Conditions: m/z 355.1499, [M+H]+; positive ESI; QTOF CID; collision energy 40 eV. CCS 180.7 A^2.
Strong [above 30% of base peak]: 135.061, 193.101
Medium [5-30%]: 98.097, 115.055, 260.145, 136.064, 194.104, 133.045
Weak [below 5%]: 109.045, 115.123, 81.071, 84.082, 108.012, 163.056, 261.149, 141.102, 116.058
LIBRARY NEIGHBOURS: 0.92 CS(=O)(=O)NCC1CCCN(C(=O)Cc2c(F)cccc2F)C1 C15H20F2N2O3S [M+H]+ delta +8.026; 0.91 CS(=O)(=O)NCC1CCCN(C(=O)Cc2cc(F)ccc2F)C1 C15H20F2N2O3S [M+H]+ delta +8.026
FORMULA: C17H23FN2O3S
PRECURSOR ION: C17H24FN2O3S+
DIAGNOSTIC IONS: 109.045 = fluorobenzyl
GROUPS: amide; sulfonamide; benzene ring; piperidine; aryl fluoride
SMILES: CS(=O)(=O)NCC1CCCCN1C(=O)CC=Cc1ccc(F)cc1
